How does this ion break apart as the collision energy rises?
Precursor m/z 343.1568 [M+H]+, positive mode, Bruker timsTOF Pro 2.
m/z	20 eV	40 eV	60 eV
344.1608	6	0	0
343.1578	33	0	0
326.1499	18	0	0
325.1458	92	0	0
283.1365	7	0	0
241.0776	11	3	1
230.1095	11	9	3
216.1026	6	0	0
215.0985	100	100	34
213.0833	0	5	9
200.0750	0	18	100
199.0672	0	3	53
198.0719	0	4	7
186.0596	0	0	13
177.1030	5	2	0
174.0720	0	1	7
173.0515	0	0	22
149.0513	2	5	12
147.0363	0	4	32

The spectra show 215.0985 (C13H12FN2+) as the strongest signal at low energy, with 200.0750 (C12H9FN2+) taking its place at high energy.
Fragment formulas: 325.1458 C18H18FN4O+, 230.1095 C13H13FN3+, 215.0985 C13H12FN2+, 200.0750 C12H9FN2+, 199.0672 C12H8FN2+, 186.0596 C11H7FN2+, 173.0515 C10H6FN2+, 149.0513 C8H6FN2+. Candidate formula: C18H19FN4O2. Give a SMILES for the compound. Fc1cccc(N2CCCC(O)(Cc3nc(C4CC4)no3)C2)c1C#N.
